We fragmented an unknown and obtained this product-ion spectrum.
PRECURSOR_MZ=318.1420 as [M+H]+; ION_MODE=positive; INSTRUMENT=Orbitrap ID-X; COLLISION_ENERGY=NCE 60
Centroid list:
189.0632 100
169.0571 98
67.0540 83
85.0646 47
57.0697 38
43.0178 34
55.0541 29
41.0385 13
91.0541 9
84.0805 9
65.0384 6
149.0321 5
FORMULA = C14H18F3N3O2
SMILES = O=C(Cn1nc(C(F)(F)F)cc1C1CC1)NCC1CCCO1
